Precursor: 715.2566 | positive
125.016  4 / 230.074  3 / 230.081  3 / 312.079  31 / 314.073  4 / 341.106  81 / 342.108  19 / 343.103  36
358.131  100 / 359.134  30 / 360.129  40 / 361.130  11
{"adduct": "[2M+H]+", "formula": "C19H20ClN3O2", "fragments": "358.131 C19H21ClN3O2+; 341.106 C19H18ClN2O2+; 312.079 C18H15ClNO2+", "diagnostic_ions": "125.016 = chlorobenzyl", "groups": "amide, lactam, primary amine, benzene ring, aryl chloride", "smiles": "NCc1cccc(NC(=O)C2CC(=O)N(Cc3ccccc3Cl)C2)c1", "instrument": "Bruker timsTOF Pro 2", "collision_energy": "stepped 20/40/60 eV", "ccs": "254.0"}
